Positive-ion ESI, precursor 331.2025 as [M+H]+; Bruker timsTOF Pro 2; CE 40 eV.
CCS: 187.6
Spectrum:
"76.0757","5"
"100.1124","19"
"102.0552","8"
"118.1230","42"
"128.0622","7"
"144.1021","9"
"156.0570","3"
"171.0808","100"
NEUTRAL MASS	330.1943
PRECURSOR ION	C19H27N2O3+
FRAGMENTS	171.0808 C12H11O+; 144.1021 C7H14NO2+; 118.1230 C6H16NO+; 102.0552 C4H8NO2+; 100.1124 C6H14N+
FORMULA	C19H26N2O3
RDBE	8
GROUPS	alcohol, methoxy, urea, benzene ring
SMILES	COc1ccc2cc(CNC(=O)N(CC(C)O)C(C)C)ccc2c1
